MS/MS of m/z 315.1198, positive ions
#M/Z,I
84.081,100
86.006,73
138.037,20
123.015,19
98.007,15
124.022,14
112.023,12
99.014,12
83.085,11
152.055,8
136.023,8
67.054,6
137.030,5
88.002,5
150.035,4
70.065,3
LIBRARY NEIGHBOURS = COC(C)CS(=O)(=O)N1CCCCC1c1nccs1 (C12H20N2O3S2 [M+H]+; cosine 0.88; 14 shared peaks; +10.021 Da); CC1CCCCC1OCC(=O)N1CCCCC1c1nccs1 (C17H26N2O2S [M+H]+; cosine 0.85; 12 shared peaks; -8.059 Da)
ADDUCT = [M+H]+
FORMULA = C14H22N2O2S2
PRECURSOR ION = C14H23N2O2S2+
DIAGNOSTIC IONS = 84.081 = tetrahydropyridinium (piperidine type)
SMILES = O=S(=O)(CC1CCCC1)N1CCCCC1c1nccs1
NAME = 1-cyclopentylmethanesulfonyl-2-(1,3-thiazol-2-yl)piperidine
INSTRUMENT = Bruker timsTOF Pro 2
COLLISION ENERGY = 60 eV
CCS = 169.4
